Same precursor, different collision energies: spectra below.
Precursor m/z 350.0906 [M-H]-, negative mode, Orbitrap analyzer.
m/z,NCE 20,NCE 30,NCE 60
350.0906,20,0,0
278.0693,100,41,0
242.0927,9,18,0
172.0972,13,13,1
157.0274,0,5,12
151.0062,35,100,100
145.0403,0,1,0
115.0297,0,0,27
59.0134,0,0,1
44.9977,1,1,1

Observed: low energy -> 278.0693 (C13H13ClN3O2-) base peak; high energy -> 151.0062 (C7H4ClN2-) base peak.
Annotate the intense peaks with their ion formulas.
278.0693 C13H13ClN3O2-; 242.0927 C13H12N3O2-; 172.0972 C8H14NO3-; 151.0062 C7H4ClN2-; 115.0297 C7H3N2-
Which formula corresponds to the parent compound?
C16H18ClN3O4
Putative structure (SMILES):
O=C(O)CCN(CC1CCCO1)C(=O)c1cnn2cccc(Cl)c12
